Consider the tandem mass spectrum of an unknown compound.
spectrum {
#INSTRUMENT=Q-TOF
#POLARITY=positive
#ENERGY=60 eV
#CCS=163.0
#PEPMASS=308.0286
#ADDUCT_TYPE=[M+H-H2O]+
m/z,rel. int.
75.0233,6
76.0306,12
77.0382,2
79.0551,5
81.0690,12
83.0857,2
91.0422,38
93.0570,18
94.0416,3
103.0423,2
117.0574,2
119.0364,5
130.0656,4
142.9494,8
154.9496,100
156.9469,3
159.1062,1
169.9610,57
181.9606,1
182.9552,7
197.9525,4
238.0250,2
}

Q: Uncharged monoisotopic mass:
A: 325.0314
Q: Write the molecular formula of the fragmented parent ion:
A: C14H15BrNO2+
Q: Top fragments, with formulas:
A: 169.9610 C6H5BrN+, 154.9496 C6H4Br+, 93.0570 C6H7N+, 91.0422 C6H5N+, 81.0690 C6H9+
Q: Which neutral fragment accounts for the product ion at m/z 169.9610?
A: C8H10O2
Q: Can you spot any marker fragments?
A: 77.0382 = phenyl
Q: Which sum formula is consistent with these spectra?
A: C14H16BrNO3
Q: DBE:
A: 7
Q: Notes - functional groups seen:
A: carboxylic acid, amide, benzene ring, aryl bromide
Q: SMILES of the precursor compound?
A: O=C(CC1(C(=O)O)CCCC1)Nc1cccc(Br)c1
